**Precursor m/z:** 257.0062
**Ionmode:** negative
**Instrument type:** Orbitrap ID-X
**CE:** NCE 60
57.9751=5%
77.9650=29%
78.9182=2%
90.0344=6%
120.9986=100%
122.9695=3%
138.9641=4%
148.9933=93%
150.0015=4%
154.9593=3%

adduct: [M-H]-
neutral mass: 258.0133
candidate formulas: C7H10ClF2N2O2P (-0.7 ppm), C9H10N2O3S2 (+0.7 ppm), C11H9Cl2FN2 (+3.1 ppm); 20 CHNOPSFCl formulas within 5 ppm
formula: C9H10N2O3S2
fragments: 150.0015 C7H4NOS-, 120.9986 C6H3NS-, 77.9650 NO2S-
class: Organoheterocyclic compounds > Benzothiazoles
groups: sulfonamide, benzene ring, thiazole
name: ethoxzolamide
smiles: CCOc1ccc2nc(S(N)(=O)=O)sc2c1
